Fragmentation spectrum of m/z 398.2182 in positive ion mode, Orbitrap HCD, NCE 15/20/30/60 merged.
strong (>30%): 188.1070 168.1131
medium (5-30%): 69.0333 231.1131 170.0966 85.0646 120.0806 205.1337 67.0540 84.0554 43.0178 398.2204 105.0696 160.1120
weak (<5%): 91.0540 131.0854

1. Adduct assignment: [M+H]+
2. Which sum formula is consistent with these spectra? C21H27N5O3
3. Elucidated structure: O=C(Nc1cnn(CC2CCCO2)c1)NC(CN1CCCC1=O)c1ccccc1
